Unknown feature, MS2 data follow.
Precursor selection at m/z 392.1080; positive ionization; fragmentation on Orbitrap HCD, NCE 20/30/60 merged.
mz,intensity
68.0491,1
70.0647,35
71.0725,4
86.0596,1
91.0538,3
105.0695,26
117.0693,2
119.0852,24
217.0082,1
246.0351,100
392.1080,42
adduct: [M+H]+
fragments: 246.0351 C10H13ClNO2S+; 119.0852 C9H11+; 105.0695 C8H9+; 71.0725 C4H9N+; 70.0647 C4H8N+
diagnostic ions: 91.0538 = benzyl/tropylium, 70.0647 = pyrrolinium (proline/pyrrolidine immonium)
formula: C20H22ClNO3S
groups: amide; benzene ring; pyrrolidine; aryl chloride
smiles: Cc1ccccc1CCC(=O)N1CCC(S(=O)(=O)c2ccc(Cl)cc2)C1
